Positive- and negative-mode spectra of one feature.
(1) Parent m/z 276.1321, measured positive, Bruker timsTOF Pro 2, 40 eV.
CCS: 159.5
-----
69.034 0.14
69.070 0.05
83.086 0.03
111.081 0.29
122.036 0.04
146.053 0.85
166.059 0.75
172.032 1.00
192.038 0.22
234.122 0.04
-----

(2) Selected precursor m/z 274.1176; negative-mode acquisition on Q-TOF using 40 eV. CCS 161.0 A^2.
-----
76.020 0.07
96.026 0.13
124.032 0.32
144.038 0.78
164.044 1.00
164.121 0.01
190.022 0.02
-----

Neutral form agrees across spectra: 275.1248 from 276.1321 as [M+H]+, 275.1249 from 274.1176 as [M-H]-.
Formula	C12H16F3N3O
Fragments	from the [M-H]- precursor, 164.044 C5H5F3N3-; 144.038 C5H4F2N3-; 124.032 C5H3FN3-
Smiles	Cc1c(C(F)(F)F)n[nH]c1NC(=O)CC(C)C1CC1
